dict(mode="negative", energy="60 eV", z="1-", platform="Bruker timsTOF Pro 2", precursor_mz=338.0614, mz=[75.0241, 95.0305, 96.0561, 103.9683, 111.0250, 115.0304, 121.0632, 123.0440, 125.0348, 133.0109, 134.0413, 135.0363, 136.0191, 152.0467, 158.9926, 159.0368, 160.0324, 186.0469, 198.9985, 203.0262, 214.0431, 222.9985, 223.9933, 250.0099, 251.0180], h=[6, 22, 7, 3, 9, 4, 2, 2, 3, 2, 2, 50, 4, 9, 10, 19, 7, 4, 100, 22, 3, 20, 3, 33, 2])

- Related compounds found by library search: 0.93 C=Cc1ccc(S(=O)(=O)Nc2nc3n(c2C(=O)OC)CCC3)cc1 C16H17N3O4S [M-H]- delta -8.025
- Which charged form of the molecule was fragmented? [M-H]-
- Neutral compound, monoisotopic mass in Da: 339.0689
- Which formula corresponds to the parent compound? C14H14FN3O4S
- Which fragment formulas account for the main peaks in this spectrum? 250.0099 C10H5FN3O2S-; 222.9985 C9H4FN2O2S-; 158.9926 C6H4FO2S-; 152.0467 C6H6N3O2-; 115.0304 C7H3N2-; 96.0561 C4H6N3-; 95.0305 C6H4F-; 75.0241 C6H3-
- Top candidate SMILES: COC(=O)c1c(NS(=O)(=O)c2cccc(F)c2)nc2n1CCC2
- Structure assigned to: methyl 2-(3-fluorobenzenesulfonamido)-5H,6H,7H-pyrrolo[1,2-a]imidazole-3-carboxylate
